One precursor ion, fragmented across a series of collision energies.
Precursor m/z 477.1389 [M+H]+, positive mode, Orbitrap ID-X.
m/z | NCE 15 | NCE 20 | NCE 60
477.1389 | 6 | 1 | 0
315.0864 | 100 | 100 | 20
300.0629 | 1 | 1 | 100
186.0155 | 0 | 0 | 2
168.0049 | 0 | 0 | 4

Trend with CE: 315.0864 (C17H15O6+) dominant early, 300.0629 (C16H12O6+) dominant late.
{"formula": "C23H24O11", "smiles": "COc1ccc(-c2cc(=O)c3c(O)c(OC)c(OC4OC(CO)C(O)C(O)C4O)cc3o2)cc1", "name": "linaroside", "reported_from": "Linaria sessilis, Linaria kokanica, among others"}
